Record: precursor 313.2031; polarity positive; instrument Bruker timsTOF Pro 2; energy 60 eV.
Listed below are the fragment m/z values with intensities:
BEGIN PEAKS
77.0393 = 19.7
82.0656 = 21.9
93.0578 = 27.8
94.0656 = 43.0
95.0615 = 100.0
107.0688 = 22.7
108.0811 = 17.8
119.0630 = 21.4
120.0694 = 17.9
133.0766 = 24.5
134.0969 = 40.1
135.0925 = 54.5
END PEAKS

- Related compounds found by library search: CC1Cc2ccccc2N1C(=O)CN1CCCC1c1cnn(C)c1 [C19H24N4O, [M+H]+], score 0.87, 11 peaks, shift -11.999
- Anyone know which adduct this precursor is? [M+H]+
- Candidate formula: C18H24N4O
- Write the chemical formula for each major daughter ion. 135.0925 C8H11N2+; 134.0969 C9H12N+; 95.0615 C5H7N2+; 94.0656 C6H8N+; 93.0578 C6H7N+
- Diagnostic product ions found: 77.0393 = phenyl
- What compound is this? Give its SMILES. Cc1cc(C)cc(NC(=O)CN2CCCC2c2ccnn2C)c1
